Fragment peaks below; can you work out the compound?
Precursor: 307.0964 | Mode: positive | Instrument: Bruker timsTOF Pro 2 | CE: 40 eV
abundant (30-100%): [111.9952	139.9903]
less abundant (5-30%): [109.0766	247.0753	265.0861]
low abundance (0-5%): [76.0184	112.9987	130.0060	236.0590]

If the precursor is [M+H]+, then M = 307.0964 - 1.0073 = 306.0891 Da.
Accurate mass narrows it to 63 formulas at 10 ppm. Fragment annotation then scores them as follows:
C9H12F2N6O4 +1.0 ppm, 100%
C14H15ClN4O2 +2.5 ppm, 100%
C13H15N4O3P +3.1 ppm, 100%
C14H15ClN4O2 and C9H12F2N6O4 tie on the fragments. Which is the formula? C14H15ClN4O2 (+2.5 ppm, RDBE 9).
Sub-formulas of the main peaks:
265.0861 C12H14ClN4O+, loss of C2H2O
247.0753 C12H12ClN4+, loss of C2H4O2
139.9903 C6H3ClNO+, loss of C8H13N3O
111.9952 C5H3ClN+, loss of C9H13N3O2
109.0766 C6H9N2+, loss of C8H7ClN2O2
Likely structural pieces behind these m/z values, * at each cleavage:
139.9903 *C(=O)c1ccc(Cl)cn1
111.9952 *c1ccc(Cl)cn1
Spectrum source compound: n1c(C2CCCN(C(=O)c3ccc(Cl)cn3)C2)noc1C, C14H15ClN4O2.
